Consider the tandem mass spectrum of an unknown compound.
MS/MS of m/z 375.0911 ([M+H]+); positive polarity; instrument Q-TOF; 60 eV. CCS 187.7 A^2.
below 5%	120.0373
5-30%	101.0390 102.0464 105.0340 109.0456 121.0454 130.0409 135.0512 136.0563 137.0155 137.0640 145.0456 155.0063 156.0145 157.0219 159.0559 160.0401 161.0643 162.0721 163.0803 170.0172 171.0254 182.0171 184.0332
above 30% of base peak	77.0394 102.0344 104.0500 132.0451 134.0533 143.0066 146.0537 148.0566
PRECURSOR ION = C19H17ClFN2O3+
FORMULA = C19H16ClFN2O3
RDBE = 12
SMILES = O=C(Cc1noc2ccccc12)N1CCOC(c2ccc(F)c(Cl)c2)C1
